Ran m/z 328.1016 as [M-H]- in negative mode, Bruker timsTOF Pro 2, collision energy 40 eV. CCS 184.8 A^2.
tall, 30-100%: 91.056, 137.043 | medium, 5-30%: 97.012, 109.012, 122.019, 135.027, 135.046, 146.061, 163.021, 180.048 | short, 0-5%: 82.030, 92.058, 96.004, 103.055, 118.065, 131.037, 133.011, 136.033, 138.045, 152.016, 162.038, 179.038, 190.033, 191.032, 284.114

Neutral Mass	329.1086
Precursor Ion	C18H18NO3S-
Fragments	137.043 C8H9S-; 122.019 C7H6S-; 91.056 C7H7-
Formula	C18H19NO3S
Groups	carboxylic acid, amide, benzene ring, thiophene
Smiles	Cc1ccsc1C1CC1C(=O)NCCc1ccc(C(=O)O)cc1
